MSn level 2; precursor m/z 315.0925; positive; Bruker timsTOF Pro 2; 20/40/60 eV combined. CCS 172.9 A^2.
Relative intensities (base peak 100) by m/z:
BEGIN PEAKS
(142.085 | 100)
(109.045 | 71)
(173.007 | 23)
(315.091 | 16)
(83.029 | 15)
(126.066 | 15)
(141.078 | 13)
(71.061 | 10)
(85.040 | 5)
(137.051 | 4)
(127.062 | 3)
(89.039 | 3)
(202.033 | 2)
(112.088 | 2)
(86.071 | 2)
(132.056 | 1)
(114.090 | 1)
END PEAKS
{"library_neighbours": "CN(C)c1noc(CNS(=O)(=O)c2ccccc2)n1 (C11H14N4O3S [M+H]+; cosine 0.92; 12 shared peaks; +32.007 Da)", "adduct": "[M+H]+", "candidate_formulas": "C10H18O11 (+1.0 ppm), C12H15FN4O3S (+1.1 ppm), C13H8F2N8 (+3.9 ppm), C14H18O6S (+9.0 ppm); 64 CHNOPSFCl formulas within 10 ppm", "formula": "C12H15FN4O3S", "precursor_ion": "C12H16FN4O3S+", "fragments": "173.007 C7H6FO2S+, 126.066 C5H8N3O+, 109.045 C7H6F+", "diagnostic_ions": "109.045 = fluorobenzyl", "smiles": "Cc1ccc(S(=O)(=O)NCc2nc(N(C)C)no2)cc1F"}
